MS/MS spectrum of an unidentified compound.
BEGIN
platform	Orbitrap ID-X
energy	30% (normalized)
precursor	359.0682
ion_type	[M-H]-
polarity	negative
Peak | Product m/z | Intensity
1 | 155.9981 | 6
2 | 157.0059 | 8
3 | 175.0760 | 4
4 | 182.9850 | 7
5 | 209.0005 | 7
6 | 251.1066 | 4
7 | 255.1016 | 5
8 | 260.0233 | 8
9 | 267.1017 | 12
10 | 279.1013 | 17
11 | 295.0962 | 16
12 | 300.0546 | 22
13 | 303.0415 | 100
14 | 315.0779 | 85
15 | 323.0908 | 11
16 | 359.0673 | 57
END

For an [M-H]- ion, the uncharged species has mass 359.0682 + 1.0073 = 360.0755 Da.
Against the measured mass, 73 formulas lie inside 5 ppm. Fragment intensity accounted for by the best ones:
C7H17ClF4N6O2S -1.0 ppm, 92%
C9H15ClF2N6O5 -1.6 ppm, 97%
C17H19ClF2O2S -2.1 ppm, 92%
C19H17ClO5 -2.7 ppm, 96%
Result: C19H17ClO5 (-2.7 ppm, RDBE 11). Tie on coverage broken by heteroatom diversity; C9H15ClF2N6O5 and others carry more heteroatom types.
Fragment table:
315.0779 C18H16ClO3-, loss of carbon dioxide (CO2)
303.0415 C16H12ClO4-, loss of C3H4O
300.0546 C17H13ClO3-, loss of C2H3O2
295.0962 C18H15O4-, loss of CHClO
279.1013 C18H15O3-, loss of CHClO2
Portions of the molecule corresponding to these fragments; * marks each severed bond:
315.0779 *c1c(Oc2c(C(C)=CC)cc(O)c(C)c2*)cc(O)c(Cl)c1C
npclassifier: Polyketides > Aromatic polyketides > Depsidones
Known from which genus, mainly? Aspergillus
Everything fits 2-Chlorounguinol, C19H17ClO5, SMILES CC=C(C)c1cc(O)c(C)c2c1Oc1cc(O)c(Cl)c(C)c1C(=O)O2.
Heads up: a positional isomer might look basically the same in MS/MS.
